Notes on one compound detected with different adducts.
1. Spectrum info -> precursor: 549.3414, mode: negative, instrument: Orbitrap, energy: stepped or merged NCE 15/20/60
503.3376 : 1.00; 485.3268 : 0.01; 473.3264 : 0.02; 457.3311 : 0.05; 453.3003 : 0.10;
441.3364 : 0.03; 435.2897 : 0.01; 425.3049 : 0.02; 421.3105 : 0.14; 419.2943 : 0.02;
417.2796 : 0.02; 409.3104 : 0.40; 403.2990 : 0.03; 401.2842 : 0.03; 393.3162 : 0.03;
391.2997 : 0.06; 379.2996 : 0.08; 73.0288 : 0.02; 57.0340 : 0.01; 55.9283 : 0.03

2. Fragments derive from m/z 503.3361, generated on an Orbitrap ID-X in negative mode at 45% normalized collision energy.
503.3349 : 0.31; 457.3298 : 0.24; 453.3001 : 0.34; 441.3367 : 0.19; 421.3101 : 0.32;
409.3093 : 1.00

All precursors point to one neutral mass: 504.3432 from 549.3414 as [M+HCOO]-; 504.3434 from 503.3361 as [M-H]-.
Deduce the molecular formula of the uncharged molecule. C30H48O6
What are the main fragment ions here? from the [M-H]- precursor, 457.3298 C29H45O4-, 453.3001 C29H41O4-, 441.3367 C29H45O3-, 421.3101 C29H41O2-, 409.3093 C28H41O2-
Identify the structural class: Lipids and lipid-like molecules > Prenol lipids > Triterpenoids
npclassifier: Terpenoids > Triterpenoids
SMILES: CC1(C)CCC2(C(=O)O)CCC3(C)C(=CCC4C5(C)CC(O)C(O)C(C)(CO)C5CCC43C)C2C1O
Identified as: arjungenin
